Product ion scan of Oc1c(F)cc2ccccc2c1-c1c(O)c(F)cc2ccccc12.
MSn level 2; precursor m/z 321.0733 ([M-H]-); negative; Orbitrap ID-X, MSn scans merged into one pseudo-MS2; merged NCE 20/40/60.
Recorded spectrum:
strong (>30%): 273.072 300.059 301.067 321.073
medium (5-30%): 245.077 253.066 255.061 271.076 272.064 283.056 303.062
weak (<5%): 225.071
